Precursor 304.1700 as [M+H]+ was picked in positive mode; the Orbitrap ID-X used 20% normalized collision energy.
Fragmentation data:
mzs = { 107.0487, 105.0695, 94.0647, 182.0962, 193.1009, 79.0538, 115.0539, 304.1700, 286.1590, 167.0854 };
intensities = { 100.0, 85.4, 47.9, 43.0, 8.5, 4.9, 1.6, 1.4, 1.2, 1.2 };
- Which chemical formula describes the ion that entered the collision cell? C21H22NO+
- Can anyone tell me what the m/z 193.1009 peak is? C15H13+
- Which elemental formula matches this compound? C21H21NO
- Total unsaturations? 12
- Structure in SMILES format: OC(CC(Nc1ccccc1)c1ccccc1)c1ccccc1
